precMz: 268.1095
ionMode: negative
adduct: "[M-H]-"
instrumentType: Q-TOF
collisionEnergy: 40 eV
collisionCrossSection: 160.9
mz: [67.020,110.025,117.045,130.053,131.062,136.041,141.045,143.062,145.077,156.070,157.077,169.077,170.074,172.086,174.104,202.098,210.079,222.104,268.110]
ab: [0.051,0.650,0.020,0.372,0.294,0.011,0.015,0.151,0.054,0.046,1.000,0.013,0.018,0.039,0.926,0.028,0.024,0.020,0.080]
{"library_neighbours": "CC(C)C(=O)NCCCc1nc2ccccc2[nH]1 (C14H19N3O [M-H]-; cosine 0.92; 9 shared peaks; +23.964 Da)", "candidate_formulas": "C15H15N3O2 (+1.3 ppm), C13H20NO3P (-4.8 ppm), C10H15F4N3O (+6.1 ppm); 19 CHNOPSFCl formulas within 10 ppm", "formula": "C15H15N3O2", "precursor_ion": "C15H14N3O2-", "fragments": "174.104 C10H12N3-; 157.077 C10H9N2-; 110.025 C5H4NO2-", "groups": "amide; benzene ring; furan; imidazole", "smiles": "O=C(NCCCc1nc2ccccc2[nH]1)c1ccoc1", "name": "N-[3-(1H-1,3-benzodiazol-2-yl)propyl]furan-3-carboxamide"}
